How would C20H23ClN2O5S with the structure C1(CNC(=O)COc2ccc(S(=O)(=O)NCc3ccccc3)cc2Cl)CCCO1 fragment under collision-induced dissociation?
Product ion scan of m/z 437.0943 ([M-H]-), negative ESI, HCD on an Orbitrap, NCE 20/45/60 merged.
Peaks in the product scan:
63.962 7 (O2S-); 64.970 100 (HO2S-); 107.050 3 (C7H7O-); 125.987 6; 126.995 45 (C6H4ClO-); 141.982 16; 168.012 34 (C7H6NO2S-); 189.949 8 (C6H3ClO3S-); 195.068 2; 210.068 3 (C11H13ClNO-); 230.037 7; 231.045 12; 295.006 2; 296.015 34 (C13H11ClNO3S-); 296.057 2; 401.117 4 (C20H21N2O5S-); 437.094 70 (C20H22ClN2O5S-)
